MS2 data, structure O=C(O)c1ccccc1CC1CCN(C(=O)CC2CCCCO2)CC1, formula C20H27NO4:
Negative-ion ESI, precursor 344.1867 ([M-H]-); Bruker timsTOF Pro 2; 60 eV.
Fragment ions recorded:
91.0553 -- 102 "C7H7-"
95.0504 -- 180 "C6H7O-"
97.0647 -- 80 "C6H9O-"
117.0690 -- 149 "C9H9-"
125.0593 -- 45 "C7H9O2-"
143.0863 -- 1000 "C11H11-"
145.1029 -- 915 "C11H13-"
